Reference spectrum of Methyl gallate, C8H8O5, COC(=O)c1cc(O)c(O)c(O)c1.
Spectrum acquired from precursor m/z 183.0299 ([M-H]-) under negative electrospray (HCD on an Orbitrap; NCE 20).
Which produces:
124.0162:11 168.0058:11 183.0292:100
